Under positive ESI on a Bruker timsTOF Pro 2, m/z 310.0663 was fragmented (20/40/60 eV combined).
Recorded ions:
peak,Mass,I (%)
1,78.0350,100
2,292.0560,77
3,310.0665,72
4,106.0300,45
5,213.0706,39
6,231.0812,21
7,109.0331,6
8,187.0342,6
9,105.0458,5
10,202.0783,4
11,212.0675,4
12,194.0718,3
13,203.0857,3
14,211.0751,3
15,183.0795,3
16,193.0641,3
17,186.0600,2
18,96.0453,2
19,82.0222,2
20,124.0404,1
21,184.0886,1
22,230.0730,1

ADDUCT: [M+H]+
FRAGMENTS: 292.0560 C13H11FN3O2S+; 231.0812 C12H10FN3O+; 187.0342 C7H8FN2OS+
FORMULA: C13H12FN3O3S
GROUPS: amide, aniline nitrogen, sulfonamide, benzene ring, pyridine, aryl fluoride
SMILES: CS(=O)(=O)Nc1cc(NC(=O)c2ccccn2)ccc1F
